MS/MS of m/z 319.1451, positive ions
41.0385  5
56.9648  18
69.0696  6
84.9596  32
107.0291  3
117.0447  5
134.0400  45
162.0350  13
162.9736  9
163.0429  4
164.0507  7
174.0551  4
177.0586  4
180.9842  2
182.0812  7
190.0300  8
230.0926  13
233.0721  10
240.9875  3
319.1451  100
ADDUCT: [M+H]+
CANDIDATE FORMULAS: C14H24Cl2N4 (+0.1 ppm), C17H19FN2O3 (-0.5 ppm), C10H25ClFN4O2P (-3.0 ppm), C14H20F2N2O4 (-4.1 ppm); 22 CHNOPSFCl formulas within 5 ppm
FORMULA: C17H19FN2O3
PRECURSOR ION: C17H20FN2O3+
FRAGMENTS: 233.0721 C12H10FN2O2+; 162.0350 C9H5FNO+; 134.0400 C8H5FN+
SMILES: CCC1(C)COCCN1C(=O)c1cc(=O)[nH]c2ccc(F)cc12
INSTRUMENT: Orbitrap ID-X, MSn scans merged into one pseudo-MS2
COLLISION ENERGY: NCE 15/20/30/40/60 merged
